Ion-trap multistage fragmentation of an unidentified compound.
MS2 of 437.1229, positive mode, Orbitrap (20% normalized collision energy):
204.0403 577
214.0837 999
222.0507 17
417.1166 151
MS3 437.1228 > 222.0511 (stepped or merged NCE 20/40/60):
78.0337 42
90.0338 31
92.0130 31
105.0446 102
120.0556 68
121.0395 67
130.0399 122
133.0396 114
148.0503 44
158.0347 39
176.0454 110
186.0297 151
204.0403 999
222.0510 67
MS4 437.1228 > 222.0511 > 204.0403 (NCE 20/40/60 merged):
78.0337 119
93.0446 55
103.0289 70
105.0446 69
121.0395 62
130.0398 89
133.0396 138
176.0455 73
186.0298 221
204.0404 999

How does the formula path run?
C20H17F4N4O3+ -(C8H10FN3O3)-> C12H7F3N+
The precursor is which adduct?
[M+H]+
What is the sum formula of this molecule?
C20H16F4N4O3
Proposed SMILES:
Cc1cc(C(=O)N2CCC(F)(c3cccc(C(F)(F)F)c3)C2)nc2[nH]c(=O)[nH]c(=O)c12
